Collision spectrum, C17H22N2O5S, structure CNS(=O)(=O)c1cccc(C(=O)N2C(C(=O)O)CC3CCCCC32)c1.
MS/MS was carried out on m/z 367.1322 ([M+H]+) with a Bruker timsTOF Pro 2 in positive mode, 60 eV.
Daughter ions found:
67.0545	9	C5H7+
75.0232	36	C6H3+
77.0389	20	C6H5+
79.0544	10	C6H7+
81.0700	11	C6H9+
92.0496	11	C6H6N+
94.0655	28	C6H8N+
105.0338	35	C7H5O+
107.0129	9	C6H3O2+
121.0285	11	C7H5O2+
122.0603	100	C7H8NO+
124.1123	13	C8H14N+
138.9852	6	C6H3O2S+
168.9956	21	C7H5O3S+
170.0271	28	C7H8NO2S+
198.0226	41	C8H8NO3S+
